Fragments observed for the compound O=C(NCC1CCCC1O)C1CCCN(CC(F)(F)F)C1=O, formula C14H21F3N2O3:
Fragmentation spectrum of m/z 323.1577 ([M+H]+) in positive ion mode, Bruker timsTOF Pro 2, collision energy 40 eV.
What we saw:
79.0548 5, 81.0707 13 <C6H9+>, 112.0375 12 <C3H5F3N+>, 138.0535 7 <C5H7F3N+>, 152.0687 17 <C6H9F3N+>, 180.0640 20 <C7H9F3NO+>, 188.0525 9, 208.0588 100 <C8H9F3NO2+>
